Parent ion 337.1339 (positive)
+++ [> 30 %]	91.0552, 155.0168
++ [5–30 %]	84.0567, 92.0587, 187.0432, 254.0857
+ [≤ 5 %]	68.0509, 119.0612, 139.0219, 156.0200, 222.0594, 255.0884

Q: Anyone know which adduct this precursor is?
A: [M+H]+
Q: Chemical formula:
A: C15H20N4O3S
Q: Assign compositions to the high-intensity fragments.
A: 254.0857 C12H16NO3S+, 222.0594 C11H12NO2S+, 155.0168 C7H7O2S+, 91.0552 C7H7+, 84.0567 C3H6N3+
Q: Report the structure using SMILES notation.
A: COC1CC(c2nncn2C)N(S(=O)(=O)c2ccc(C)cc2)C1
Q: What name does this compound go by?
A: 3-[(2S,4R)-4-methoxy-1-(4-methylbenzenesulfonyl)pyrrolidin-2-yl]-4-methyl-4H-1,2,4-triazole
Q: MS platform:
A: Bruker timsTOF Pro 2
Q: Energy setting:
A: 40 eV
Q: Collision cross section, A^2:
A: 173.7
